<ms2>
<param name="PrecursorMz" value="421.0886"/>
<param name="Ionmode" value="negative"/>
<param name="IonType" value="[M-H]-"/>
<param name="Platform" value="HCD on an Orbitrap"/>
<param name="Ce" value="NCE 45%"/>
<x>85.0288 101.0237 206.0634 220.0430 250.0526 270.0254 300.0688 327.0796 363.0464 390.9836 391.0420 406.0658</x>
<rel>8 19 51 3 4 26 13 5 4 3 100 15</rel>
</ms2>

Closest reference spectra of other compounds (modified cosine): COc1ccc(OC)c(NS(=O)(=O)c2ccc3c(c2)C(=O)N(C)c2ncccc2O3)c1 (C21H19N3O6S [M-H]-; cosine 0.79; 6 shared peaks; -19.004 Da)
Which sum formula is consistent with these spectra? C19H22N2O5S2
Deduce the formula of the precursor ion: C19H21N2O5S2-
Exercise: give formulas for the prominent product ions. 406.0658 C18H18N2O5S2-, 391.0420 C17H15N2O5S2-, 363.0464 C16H15N2O4S2-, 270.0254 C11H12NO3S2-, 206.0634 C11H12NOS-
What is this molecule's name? 5-CYCLOPROPANECARBONYL-N-(3,4-DIMETHOXYPHENYL)-4H,5H,6H,7H-THIENO[3,2-C]PYRIDINE-2-SULFONAMIDE
Which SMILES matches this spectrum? COc1ccc(NS(=O)(=O)c2cc3c(s2)CCN(C(=O)C2CC2)C3)cc1OC
